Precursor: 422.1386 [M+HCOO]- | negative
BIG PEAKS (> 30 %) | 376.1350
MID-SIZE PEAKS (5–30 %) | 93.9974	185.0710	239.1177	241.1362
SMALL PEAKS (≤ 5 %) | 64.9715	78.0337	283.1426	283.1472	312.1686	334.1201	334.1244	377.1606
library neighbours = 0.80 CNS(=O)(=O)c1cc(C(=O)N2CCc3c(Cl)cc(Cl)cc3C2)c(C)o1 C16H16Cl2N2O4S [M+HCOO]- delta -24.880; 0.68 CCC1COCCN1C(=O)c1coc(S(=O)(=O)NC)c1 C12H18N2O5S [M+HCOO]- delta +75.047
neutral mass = 377.1409
candidate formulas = C13H21ClF5N5 (-0.4 ppm), C18H23N3O4S (-1.4 ppm), C11H26ClFN5O4P (+2.4 ppm), C15H24ClF4NO3 (+6.1 ppm), C12H25F2N3O6S (-7.5 ppm); 101 CHNOPSFCl formulas within 10 ppm
formula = C18H23N3O4S
smiles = o1c(S(=O)(=O)NC)cc(C(=O)N2CCCCCC2c2ccncc2)c1C
instrument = Bruker timsTOF Pro 2
collision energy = 20/40/60 eV combined
ccs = 190.6
